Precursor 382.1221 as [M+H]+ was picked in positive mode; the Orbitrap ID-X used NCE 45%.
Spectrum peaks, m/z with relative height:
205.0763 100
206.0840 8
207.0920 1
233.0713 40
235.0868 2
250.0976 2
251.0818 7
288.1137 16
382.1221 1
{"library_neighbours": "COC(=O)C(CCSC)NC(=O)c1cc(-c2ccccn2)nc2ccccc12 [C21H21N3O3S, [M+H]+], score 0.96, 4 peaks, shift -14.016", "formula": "C20H19N3O3S", "rdbe": "13", "smiles": "n1c(-c2ccccn2)cc(C(=O)NC(CCSC)C(=O)O)c2ccccc12"}
